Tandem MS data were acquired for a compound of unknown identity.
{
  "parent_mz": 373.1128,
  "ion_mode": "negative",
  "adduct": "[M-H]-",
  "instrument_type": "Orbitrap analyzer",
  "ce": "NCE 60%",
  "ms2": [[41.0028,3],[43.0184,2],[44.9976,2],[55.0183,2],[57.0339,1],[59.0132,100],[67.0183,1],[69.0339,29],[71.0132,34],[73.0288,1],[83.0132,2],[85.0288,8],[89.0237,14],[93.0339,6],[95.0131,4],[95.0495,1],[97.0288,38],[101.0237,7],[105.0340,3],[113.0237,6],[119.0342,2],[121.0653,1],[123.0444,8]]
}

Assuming [M-H]-, subtracting the adduct gives 373.1128 + 1.0073 = 374.1201 Da for the neutral.
Tolerance 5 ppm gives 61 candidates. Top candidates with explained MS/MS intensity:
C15H17F3N4O4 -0.3 ppm, 100%
C13H14N10O4 +0.3 ppm, 100%
C17H23FO6S +0.4 ppm, 100%
C16H21F2N2O4P -1.7 ppm, 100%
C16H22O10 -3.3 ppm, 100%
Fragment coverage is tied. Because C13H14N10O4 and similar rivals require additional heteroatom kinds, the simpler C16H22O10 is chosen (-3.3 ppm; RDBE 6).
Main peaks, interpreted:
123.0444 C7H7O2-, loss of C9H14O8
97.0288 C5H5O2-, loss of C11H16O8
89.0237 C3H5O3-, loss of C13H16O7
85.0288 C4H5O2-, loss of C12H16O8
71.0132 C3H3O2-, loss of C13H18O8
69.0339 C4H5O-, loss of C12H16O9
59.0132 C2H3O2-, loss of C14H18O8; acetate or sugar cross-ring ion
Superclass/class: Organic oxygen compounds > Organooxygen compounds
Confirmed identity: Secologanic acid, C16H22O10, C12CC(O)OC(=O)C1=COC(OC1OC(CO)C(O)C(O)C1O)C2C=C
